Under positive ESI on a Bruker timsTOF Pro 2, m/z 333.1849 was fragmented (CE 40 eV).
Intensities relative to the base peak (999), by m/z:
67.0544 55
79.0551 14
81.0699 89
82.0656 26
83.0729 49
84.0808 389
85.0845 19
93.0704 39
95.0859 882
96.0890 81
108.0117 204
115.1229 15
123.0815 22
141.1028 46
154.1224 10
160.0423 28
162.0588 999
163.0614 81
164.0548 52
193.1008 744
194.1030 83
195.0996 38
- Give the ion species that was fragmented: [M+H]+
- Exact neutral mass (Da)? 332.1770
- Annotated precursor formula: C15H29N2O4S+
- Label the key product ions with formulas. 193.1008 C7H17N2O2S+, 162.0588 C6H12NO2S+, 95.0859 C7H11+
- What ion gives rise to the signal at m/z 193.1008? C7H17N2O2S+
- Precursor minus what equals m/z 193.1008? C8H12O2
- Which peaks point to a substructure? 84.0808 = tetrahydropyridinium (piperidine type)
- Molecular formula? C15H28N2O4S
- Compute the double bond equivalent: 3
- Notes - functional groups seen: amide, alcohol, sulfonamide, piperidine
- Output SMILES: O=S(C)(=O)N1CCC(N(C)C(=O)CC2(O)CCCCC2)CC1
